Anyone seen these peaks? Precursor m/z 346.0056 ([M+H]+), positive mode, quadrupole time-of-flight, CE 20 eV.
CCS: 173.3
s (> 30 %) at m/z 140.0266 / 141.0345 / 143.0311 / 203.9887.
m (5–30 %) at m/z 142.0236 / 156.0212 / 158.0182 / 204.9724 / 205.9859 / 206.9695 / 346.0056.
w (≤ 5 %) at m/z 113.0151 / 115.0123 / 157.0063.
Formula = C14H13Cl2NO3S
Smiles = COc1ccc(Cl)cc1S(=O)(=O)Nc1cccc(Cl)c1C
